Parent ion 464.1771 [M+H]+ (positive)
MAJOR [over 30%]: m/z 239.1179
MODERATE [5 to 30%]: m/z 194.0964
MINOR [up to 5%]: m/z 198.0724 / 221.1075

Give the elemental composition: C26H23F2N3O3
Interpreted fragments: 239.1179 C15H15N2O+, 194.0964 C14H12N+
Which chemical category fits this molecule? Organic acids and derivatives > Carboxylic acids and derivatives > Amino acids, peptides, and analogues
What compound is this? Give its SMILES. CC(NC(=O)Cc1cc(F)cc(F)c1)C(=O)NC1C(=O)N(C)c2ccccc2-c2ccccc21
Instrument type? Orbitrap ID-X
CE: 20% (normalized)
